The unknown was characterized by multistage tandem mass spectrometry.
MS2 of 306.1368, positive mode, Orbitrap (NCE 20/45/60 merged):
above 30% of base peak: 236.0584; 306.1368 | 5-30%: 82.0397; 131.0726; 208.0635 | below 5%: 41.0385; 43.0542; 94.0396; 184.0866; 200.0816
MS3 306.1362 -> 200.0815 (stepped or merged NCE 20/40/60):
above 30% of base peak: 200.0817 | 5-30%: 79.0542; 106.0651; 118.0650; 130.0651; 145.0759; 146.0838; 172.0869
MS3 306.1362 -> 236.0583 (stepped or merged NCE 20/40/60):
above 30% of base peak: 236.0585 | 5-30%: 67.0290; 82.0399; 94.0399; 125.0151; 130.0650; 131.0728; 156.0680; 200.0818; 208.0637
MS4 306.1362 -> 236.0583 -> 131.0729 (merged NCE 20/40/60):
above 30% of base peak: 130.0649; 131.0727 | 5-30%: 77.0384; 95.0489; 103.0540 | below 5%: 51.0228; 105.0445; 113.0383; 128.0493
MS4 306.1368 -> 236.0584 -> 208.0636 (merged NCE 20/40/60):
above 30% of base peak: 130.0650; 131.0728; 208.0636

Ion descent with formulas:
C16H21ClN3O+ -(C5H11Cl)-> C11H10N3O+
C16H21ClN3O+ -(C5H10)-> C11H11ClN3O+ -(CO)-> C10H11ClN3+
1. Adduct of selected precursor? [M+H]+
2. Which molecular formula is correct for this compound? C16H20ClN3O
3. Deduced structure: Cc1c(Cl)cccc1-n1ccnc(NCCC(C)C)c1=O
